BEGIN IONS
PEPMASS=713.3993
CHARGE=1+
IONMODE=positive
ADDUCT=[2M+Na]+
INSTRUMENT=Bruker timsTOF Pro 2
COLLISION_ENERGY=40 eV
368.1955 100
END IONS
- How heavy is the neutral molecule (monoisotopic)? 345.2052
- what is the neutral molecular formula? C19H27N3O3
